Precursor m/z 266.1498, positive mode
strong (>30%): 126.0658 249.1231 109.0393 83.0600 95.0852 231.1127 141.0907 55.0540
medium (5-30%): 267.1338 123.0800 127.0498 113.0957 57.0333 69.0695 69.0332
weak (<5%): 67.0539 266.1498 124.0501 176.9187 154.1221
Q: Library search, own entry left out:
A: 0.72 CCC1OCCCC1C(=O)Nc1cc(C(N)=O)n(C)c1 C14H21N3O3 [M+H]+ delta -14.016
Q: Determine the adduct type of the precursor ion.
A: [M+H]+
Q: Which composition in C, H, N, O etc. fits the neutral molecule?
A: C13H19N3O3
Q: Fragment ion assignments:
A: 249.1231 C13H17N2O3+, 126.0658 C5H8N3O+, 109.0393 C5H5N2O+
Q: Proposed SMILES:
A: O1CCC(C(=O)Nc2c[nH]c(C(N)=O)c2)CC1CC
Q: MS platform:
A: Orbitrap ID-X
Q: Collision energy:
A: 30% (normalized)
